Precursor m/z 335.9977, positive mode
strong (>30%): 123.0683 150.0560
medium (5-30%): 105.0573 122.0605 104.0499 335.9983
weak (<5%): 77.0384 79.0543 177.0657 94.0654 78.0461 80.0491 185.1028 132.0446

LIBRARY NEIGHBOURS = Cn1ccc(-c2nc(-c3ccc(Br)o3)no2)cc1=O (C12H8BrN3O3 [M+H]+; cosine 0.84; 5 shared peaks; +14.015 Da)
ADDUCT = [M+H]+
FORMULA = C13H10BrN3O3
FRAGMENTS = 123.0683 C7H9NO+; 122.0605 C7H8NO+; 105.0573 C7H7N+; 104.0499 C7H6N+; 94.0654 C6H8N+
RDBE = 10
GROUPS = pyridine; furan; aryl bromide
SMILES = CCc1cc(-c2nc(-c3ccc(Br)o3)no2)cc(=O)[nH]1
NAME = 4-[3-(5-bromofuran-2-yl)-1,2,4-oxadiazol-5-yl]-6-ethyl-1,2-dihydropyridin-2-one
INSTRUMENT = Bruker timsTOF Pro 2
COLLISION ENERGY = 20/40/60 eV combined
CCS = 174.6
